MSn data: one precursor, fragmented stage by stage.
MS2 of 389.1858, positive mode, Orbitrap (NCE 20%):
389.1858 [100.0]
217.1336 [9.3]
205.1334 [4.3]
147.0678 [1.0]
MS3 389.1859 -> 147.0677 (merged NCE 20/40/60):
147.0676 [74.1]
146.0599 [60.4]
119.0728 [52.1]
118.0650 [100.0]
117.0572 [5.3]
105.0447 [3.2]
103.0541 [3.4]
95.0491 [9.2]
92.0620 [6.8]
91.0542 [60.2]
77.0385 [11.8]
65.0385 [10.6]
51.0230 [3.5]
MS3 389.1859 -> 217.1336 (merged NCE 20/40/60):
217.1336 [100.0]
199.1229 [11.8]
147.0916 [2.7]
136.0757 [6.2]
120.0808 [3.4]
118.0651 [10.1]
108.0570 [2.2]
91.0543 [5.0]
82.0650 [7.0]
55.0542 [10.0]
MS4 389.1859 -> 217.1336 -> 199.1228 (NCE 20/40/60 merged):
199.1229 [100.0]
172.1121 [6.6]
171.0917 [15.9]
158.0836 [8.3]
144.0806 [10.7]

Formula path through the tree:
C24H25N2O3+ -(C15H16NO2)-> C9H9NO+
C24H25N2O3+ -(C11H8O2)-> C13H17N2O+ -(H2O)-> C13H15N2+
- Anyone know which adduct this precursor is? [M+H]+
- Write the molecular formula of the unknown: C24H24N2O3
- Structure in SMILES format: c1cccc2ccc(OCC(=O)Nc3ccc(N4CCCCC4=O)c(C)c3)cc12
